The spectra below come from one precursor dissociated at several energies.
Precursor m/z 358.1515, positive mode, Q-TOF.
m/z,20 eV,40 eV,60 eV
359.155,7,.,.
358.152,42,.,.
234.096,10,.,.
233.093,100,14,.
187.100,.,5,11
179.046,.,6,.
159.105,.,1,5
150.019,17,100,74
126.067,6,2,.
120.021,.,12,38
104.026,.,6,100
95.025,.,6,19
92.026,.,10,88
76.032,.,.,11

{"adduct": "[M+H]+", "fragments": "233.093 C12H13N2O3+; 150.019 C7H4NO3+; 95.025 C4H3N2O+; 76.032 C6H4+", "formula": "C17H19N5O4", "smiles": "CNC(=O)c1ccn(C2CCCN(C(=O)c3ccc([N+](=O)[O-])cc3)C2)n1"}
